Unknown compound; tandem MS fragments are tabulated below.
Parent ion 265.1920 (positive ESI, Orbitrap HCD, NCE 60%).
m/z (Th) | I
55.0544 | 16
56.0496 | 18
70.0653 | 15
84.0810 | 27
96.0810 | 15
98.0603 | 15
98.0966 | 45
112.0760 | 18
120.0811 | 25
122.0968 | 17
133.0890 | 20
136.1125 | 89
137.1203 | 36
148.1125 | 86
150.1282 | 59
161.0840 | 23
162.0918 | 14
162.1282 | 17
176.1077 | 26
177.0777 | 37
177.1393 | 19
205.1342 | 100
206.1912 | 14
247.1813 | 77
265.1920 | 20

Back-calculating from [M+H]+, 265.1920 - 1.0073 yields a neutral mass of 264.1847 Da.
The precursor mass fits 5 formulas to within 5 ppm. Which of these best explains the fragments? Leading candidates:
C12H25FN2O3 -0.7 ppm, 15%
C8H24N8S +1.0 ppm, 16%
C13H29O3P -2.7 ppm, 2%
C14H29ClO2 -3.3 ppm, 0%
C15H24N2O2 +3.6 ppm, 96%
Peak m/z 205.1342 is consistent with C12H17N2O+, a subformula of C15H24N2O2 but not of C8H24N8S.
Most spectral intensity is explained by C15H24N2O2; it sits at +3.6 ppm with RDBE 5.
Fragments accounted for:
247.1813 C15H23N2O+, loss of water (H2O)
205.1342 C12H17N2O+, loss of C3H8O
150.1282 C10H16N+, loss of C5H9NO2
148.1125 C10H14N+, loss of C5H11NO2
137.1203 C9H15N+, loss of C6H10NO2
136.1125 C9H14N+, loss of C6H11NO2
98.0966 C6H12N+, loss of C9H13NO2
Here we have Oxymatrine, C15H24N2O2, whose SMILES is O=C1CCCC2C3CCC[N+]4([O-])CCCC(CN12)C34.
What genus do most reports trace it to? Sophora
